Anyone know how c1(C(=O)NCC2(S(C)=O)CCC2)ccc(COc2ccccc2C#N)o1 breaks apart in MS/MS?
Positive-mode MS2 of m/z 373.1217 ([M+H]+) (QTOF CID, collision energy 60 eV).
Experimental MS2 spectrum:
```text
67.054 [4] C5H7+,
79.018 [7] C5H3O+,
80.026 [90] C5H4O+,
91.055 [5] C7H7+,
108.021 [100] C6H4O2+,
115.054 [32],
116.049 [9] C8H6N+,
120.045 [11] C7H6NO+,
125.047 [13] C6H7NO2+,
127.054 [6] C10H7+,
140.050 [6],
142.066 [9] C10H8N+,
170.061 [34] C11H8NO+,
171.044 [4] C11H7O2+,
191.093 [4] C11H13NO2+,
198.056 [15] C12H8NO2+
```
Collision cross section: 182.8
